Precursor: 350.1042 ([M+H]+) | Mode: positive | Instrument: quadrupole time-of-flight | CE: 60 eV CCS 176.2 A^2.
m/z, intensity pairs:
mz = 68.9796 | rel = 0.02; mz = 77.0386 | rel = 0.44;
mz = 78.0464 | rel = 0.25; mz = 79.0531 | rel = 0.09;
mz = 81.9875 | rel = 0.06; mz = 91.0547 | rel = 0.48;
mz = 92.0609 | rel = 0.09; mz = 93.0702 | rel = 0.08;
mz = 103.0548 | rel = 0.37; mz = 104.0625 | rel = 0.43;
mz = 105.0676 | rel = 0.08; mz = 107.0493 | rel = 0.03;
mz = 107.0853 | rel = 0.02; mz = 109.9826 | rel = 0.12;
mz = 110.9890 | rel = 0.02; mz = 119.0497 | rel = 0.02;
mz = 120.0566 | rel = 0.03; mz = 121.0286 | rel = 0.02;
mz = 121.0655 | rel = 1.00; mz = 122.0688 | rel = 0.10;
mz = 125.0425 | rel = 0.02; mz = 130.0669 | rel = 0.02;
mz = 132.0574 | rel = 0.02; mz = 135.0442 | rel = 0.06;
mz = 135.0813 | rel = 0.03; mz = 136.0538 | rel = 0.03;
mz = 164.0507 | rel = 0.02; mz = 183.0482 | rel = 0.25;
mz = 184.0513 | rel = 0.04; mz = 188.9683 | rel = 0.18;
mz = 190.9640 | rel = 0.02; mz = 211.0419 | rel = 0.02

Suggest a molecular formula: C15H18F3NO3S
Which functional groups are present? amide; benzene ring; trifluoromethyl
Which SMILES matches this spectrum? Cc1cc(S(C)(=O)=O)cc(C(=O)N(CC(F)(F)F)C2CC2)c1C
